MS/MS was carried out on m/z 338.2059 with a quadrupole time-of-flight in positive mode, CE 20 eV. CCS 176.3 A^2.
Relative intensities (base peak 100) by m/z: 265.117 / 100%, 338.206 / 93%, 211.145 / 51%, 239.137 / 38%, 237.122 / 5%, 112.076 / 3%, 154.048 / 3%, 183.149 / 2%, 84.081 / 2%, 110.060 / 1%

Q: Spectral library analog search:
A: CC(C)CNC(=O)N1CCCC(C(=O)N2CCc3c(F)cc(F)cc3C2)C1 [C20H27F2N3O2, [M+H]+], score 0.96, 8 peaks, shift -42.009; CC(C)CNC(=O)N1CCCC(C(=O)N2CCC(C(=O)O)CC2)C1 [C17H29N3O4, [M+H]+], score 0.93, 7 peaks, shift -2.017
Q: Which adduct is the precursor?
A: [M+H]+
Q: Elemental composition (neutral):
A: C15H26F3N3O2
Q: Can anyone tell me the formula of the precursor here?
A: C15H27F3N3O2+
Q: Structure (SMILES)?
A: C(CN(C)C(=O)C1CCCN(C(=O)NCC(C)C)C1)C(F)(F)F
